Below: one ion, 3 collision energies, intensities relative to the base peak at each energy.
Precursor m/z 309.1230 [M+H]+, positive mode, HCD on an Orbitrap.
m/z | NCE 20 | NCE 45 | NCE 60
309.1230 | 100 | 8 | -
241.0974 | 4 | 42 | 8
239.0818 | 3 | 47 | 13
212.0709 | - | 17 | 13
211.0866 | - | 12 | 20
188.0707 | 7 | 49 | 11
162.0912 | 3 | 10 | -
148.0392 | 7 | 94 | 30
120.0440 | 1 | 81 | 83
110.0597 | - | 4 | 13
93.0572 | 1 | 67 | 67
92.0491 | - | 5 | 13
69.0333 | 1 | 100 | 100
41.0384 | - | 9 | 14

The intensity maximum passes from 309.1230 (C18H17N2O3+) at low energy to 69.0333 (C4H5O+) at high energy.
FRAGMENTS: 241.0974 C14H13N2O2+; 239.0818 C14H11N2O2+; 212.0709 C13H10NO2+; 211.0866 C13H11N2O+; 188.0707 C11H10NO2+; 162.0912 C10H12NO+; 148.0392 C8H6NO2+; 120.0440 C7H6NO+
FORMULA: C18H16N2O3
SMILES: c1(NC(=O)C2CC2)ccc2c(c1)C(=O)Nc1cc(C)ccc1O2
